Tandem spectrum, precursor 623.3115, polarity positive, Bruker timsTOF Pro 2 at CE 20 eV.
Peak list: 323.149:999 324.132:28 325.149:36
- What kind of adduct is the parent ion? [2M+Na]+
- Which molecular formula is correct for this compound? C16H20N4O2
- Which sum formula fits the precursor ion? C32H40N8NaO4+
